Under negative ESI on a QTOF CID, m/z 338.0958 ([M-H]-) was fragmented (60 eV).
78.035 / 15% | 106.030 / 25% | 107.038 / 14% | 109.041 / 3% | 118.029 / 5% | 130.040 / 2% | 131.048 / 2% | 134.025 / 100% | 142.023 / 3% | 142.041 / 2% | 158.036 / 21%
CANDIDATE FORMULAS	C15H15F2N3O4 (0.0 ppm), C16H19FNO4P (-1.5 ppm), C11H22N3O5PS (+3.8 ppm); 75 CHNOPSFCl formulas within 10 ppm
FORMULA	C15H15F2N3O4
FRAGMENTS	158.036 C8H4N3O-, 134.025 C7H4NO2-, 106.030 C6H4NO-
GROUPS	amide; alcohol; benzene ring
SMILES	O=C(Nc1ccc(OCc2noc(C3CC3)n2)cc1)C(F)(F)CO
